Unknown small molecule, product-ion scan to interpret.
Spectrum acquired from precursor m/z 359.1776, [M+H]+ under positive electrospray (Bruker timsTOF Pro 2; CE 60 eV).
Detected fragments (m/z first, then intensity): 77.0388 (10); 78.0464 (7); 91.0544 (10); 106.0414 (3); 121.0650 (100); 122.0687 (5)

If [M+H]+ is correct, the neutral compound is 359.1776 - 1.0073 = 358.1703 Da.
Mass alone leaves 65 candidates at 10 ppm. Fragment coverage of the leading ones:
C17H24F2N2O4 -0.3 ppm, 100%
C12H22N8O5 -2.8 ppm, 100%
C20H23FN2O3 +2.9 ppm, 100%
NOTE: C20H23FN2O3 and C12H22N8O5 tie on coverage -> reporting C20H23FN2O3 (+2.9 ppm, RDBE 10)
Peak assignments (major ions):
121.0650 C8H9O+, loss of C12H15FN2O2; methoxybenzyl
91.0544 C7H7+, loss of C13H17FN2O3; benzyl/tropylium
78.0464 C6H6+, loss of C14H18FN2O3
77.0388 C6H5+, loss of C14H19FN2O3; phenyl
The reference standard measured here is 1-(2-fluoro-4-methoxybenzoyl)-4-[(4-methoxyphenyl)methyl]piperazine, C20H23FN2O3, COc1ccc(CN2CCN(C(=O)c3ccc(OC)cc3F)CC2)cc1.
